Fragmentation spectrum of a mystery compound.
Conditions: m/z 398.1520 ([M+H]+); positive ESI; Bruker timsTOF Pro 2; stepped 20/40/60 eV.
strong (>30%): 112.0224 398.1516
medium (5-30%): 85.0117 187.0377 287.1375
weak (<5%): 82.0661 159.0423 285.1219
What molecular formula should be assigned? C19H22F3N3OS. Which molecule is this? 4-methyl-N-[(4-methyl-1,3-thiazol-5-yl)methyl]-N-[(pyrrolidin-3-yl)methyl]-3-(trifluoromethyl)benzamide. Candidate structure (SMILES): Cc1ccc(C(=O)N(Cc2scnc2C)CC2CCNC2)cc1C(F)(F)F.
